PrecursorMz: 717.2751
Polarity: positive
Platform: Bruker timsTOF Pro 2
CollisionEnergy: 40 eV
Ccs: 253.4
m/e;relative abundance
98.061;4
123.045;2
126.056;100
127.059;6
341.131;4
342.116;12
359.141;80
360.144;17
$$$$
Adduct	[2M+H]+
Formula	C19H19FN2O4
Precursor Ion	C38H39F2N4O8+
Smiles	COc1ccccc1Oc1ccc(NC(=O)C2CCNC(=O)C2)cc1F
